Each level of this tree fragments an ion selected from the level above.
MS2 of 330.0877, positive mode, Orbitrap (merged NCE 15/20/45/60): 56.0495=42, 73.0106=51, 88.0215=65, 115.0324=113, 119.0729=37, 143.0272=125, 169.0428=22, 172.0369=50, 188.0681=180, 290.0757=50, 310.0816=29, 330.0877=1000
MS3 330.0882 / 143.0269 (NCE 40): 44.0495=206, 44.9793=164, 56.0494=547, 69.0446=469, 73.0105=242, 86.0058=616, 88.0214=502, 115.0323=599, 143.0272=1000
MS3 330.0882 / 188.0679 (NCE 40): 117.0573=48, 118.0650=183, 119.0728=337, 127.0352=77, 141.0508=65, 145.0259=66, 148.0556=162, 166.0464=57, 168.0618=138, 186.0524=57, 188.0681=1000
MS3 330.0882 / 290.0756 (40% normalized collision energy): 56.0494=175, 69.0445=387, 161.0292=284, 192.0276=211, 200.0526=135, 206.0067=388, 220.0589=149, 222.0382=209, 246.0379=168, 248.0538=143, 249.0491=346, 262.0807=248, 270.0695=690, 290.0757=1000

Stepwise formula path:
C14H15F3N3OS+, minus C9H8F3N gives C5H7N2OS+
C14H15F3N3OS+, minus C5H6N2OS gives C9H9F3N+
C14H15F3N3OS+, minus F2H2 gives C14H13FN3OS+
What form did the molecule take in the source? [M+H]+. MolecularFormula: C14H14F3N3OS. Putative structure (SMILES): O=C1CSC(N2CCN(c3cccc(C(F)(F)F)c3)CC2)=N1. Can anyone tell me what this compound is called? 2-{4-[3-(trifluoromethyl)phenyl]-1-piperazinyl}-1,3-thiazol-4(5H)-one.
